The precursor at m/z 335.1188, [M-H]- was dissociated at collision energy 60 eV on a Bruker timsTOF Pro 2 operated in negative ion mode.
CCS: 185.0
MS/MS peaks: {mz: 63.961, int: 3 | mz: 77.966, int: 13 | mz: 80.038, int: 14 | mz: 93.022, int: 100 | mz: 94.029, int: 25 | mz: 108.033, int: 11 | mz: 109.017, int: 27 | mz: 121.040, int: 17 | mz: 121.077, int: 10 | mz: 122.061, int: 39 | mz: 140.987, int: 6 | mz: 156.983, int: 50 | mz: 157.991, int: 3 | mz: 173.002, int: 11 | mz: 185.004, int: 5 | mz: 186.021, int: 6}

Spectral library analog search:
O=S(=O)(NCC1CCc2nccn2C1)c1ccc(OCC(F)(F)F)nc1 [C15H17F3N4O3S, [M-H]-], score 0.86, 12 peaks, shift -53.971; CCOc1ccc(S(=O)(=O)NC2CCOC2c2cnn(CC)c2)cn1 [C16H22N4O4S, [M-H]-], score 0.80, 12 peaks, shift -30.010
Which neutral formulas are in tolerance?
C15H20N4O3S (+1.4 ppm), C10H15F3N8O2 (-2.8 ppm), C12H18F6N2O2 (-3.5 ppm); 64 CHNOPSFCl formulas within 10 ppm
Candidate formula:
C15H20N4O3S
Note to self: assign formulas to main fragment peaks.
173.002 C5H5N2O3S-; 122.061 C7H8NO-; 94.029 C5H4NO-; 80.038 C4H4N2-; 77.966 NO2S-
Groups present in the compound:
sulfonamide, pyridine, imidazole
SMILES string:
CCOc1ccc(S(=O)(=O)NCC2CCc3nccn3C2)cn1
So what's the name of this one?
6-ethoxy-N-({5H,6H,7H,8H-imidazo[1,2-a]pyridin-6-yl}methyl)pyridine-3-sulfonamide
